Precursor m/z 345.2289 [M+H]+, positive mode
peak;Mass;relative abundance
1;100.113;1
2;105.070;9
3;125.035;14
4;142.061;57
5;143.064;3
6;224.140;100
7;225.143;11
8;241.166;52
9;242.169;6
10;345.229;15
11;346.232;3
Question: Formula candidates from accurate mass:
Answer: C19H28N4O2 (+1.2 ppm), C13H30F2N4O4 (-5.5 ppm), C19H33FO2S (+9.0 ppm); 23 CHNOPSFCl formulas within 10 ppm
Question: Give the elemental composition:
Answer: C19H28N4O2
Question: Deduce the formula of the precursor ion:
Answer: C19H29N4O2+
Question: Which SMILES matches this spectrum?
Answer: CCC(CC)(CNC(=O)c1cc(O)n(C)n1)NC(C)c1ccccc1
Question: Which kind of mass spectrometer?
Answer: Bruker timsTOF Pro 2
Question: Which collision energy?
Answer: 20 eV
Question: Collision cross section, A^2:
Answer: 188.3
